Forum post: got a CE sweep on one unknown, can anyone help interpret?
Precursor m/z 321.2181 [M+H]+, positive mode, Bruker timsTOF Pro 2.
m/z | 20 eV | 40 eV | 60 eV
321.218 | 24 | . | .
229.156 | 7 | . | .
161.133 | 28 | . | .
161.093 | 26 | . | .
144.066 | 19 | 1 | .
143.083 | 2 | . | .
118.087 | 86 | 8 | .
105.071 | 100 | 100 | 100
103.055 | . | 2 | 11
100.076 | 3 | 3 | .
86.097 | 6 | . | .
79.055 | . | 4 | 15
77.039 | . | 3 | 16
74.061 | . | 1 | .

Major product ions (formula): 161.133 C12H17+, 161.093 C6H13N2O3+, 144.066 C6H10NO3+, 118.087 C5H12NO2+, 105.071 C8H9+, 103.055 C8H7+, 79.055 C6H7+, 77.039 C6H5+. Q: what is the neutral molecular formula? C18H28N2O3. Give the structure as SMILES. Cc1ccccc1C(CC(C)C)NC(=O)N1CCOC(CO)C1.
